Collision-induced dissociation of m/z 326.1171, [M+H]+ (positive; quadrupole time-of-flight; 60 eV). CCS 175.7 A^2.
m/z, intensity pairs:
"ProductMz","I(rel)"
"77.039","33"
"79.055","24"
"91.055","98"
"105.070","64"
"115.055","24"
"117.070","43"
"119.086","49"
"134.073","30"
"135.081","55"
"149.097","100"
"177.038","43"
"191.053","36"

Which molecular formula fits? C14H19N3O4S. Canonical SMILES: S(=O)(=O)(Nc1nonc1C)c1cc(C)c(OC)cc1C(C)C.
